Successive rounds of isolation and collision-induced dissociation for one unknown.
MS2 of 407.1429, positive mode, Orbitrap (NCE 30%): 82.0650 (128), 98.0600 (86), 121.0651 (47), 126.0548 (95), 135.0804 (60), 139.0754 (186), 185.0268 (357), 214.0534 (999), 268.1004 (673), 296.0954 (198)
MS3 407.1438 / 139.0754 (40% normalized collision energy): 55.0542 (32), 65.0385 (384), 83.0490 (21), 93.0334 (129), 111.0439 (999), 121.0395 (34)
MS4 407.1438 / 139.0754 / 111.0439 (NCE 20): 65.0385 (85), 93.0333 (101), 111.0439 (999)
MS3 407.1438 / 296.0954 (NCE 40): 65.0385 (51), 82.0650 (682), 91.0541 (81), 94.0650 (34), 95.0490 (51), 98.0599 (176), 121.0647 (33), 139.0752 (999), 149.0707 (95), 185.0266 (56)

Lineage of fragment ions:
C20H24FN2O4S+, minus C6H6FN gives C14H18NO4S+
Which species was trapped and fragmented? [M+H]+
Empirical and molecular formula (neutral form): C20H23FN2O4S
Annotation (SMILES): CCOc1cccc(S(=O)(=O)N2CCC(C(=O)Nc3ccc(F)cc3)CC2)c1
